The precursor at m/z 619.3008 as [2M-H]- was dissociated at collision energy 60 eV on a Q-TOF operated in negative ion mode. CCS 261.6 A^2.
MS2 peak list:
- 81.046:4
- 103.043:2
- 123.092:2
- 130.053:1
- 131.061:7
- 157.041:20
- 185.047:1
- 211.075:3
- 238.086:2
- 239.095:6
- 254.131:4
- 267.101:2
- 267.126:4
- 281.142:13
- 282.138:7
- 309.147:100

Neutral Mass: 310.1542
Formula: C16H18N6O
Smiles: Cc1nn(C(C)C)cc1C(=O)Nc1cccc(-c2cn[nH]n2)c1
